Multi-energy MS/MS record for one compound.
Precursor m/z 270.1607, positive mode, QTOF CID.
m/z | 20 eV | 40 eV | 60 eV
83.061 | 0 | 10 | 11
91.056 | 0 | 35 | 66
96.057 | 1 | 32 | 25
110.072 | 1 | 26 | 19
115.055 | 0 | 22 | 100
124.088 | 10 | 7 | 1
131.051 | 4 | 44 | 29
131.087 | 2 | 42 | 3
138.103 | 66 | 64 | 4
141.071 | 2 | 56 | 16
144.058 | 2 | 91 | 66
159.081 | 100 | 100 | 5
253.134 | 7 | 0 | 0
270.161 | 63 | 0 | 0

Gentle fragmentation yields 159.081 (C11H11O+) as the main ion, while stronger fragmentation makes 115.055 (C9H7+) the main ion.
PRECURSOR_TYPE: [M+H]+
Give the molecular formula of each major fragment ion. 159.081 C11H11O+; 144.058 C8H6N3+; 141.071 C11H9+; 138.103 C7H12N3+; 131.087 C10H11+; 131.051 C9H7O+; 115.055 C9H7+; 110.072 C5H8N3+
Composition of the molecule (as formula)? C16H19N3O
Connectivity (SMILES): CCn1cc(NC(C)C2=Cc3ccccc3OC2)cn1
